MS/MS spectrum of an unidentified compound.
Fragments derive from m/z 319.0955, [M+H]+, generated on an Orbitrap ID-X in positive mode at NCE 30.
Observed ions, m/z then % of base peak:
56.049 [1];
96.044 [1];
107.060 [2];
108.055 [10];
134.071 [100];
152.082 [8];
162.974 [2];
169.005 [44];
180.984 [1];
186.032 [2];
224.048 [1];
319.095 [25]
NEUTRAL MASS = 318.0884
PRECURSOR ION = C15H16ClN4O2+
FRAGMENTS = 169.005 C8H6ClO2+, 134.071 C7H8N3+, 108.055 C5H6N3+
FORMULA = C15H15ClN4O2
RDBE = 10
GROUPS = amide; methoxy; benzene ring; aryl chloride
SMILES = COc1ccc(Cl)cc1C(=O)NC1CN(c2cnccn2)C1
